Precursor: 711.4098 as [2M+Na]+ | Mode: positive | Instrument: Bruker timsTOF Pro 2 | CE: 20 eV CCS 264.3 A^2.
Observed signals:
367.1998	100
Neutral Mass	344.2100
Formula	C20H28N2O3
Fragments	367.1998 C20H28N2NaO3+
